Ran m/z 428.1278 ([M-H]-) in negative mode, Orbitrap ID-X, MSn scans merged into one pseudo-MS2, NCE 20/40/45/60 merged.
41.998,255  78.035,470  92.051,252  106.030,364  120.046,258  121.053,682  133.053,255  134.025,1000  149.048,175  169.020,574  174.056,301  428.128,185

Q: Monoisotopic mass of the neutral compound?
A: 429.1358
Q: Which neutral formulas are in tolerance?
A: C21H23N3O5S (-1.8 ppm), C23H24ClNO5 (+1.8 ppm), C17H19F4N7S (-1.9 ppm), C25H15N7O (+3.0 ppm), C25H23N3S2 (+4.0 ppm); 100 CHNOPSFCl formulas within 5 ppm
Q: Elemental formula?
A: C21H23N3O5S
Q: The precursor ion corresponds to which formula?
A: C21H22N3O5S-
Q: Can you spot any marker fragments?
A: 41.998 = cyanate
Q: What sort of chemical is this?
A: Benzene and substituted derivatives
Q: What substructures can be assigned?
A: amide; lactam; methoxy; sulfonamide; benzene ring; pyrrolidine
Q: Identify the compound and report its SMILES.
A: COc1ccc2c(c1)C1(CCN(S(=O)(=O)c3ccc(NC(C)=O)cc3)C1)C(=O)N2C
Q: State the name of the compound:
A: N-[4-({5-METHOXY-1-METHYL-2-OXO-1,2-DIHYDROSPIRO[INDOLE-3,3'-PYRROLIDIN]-1'-YL}SULFONYL)PHENYL]ACETAMIDE
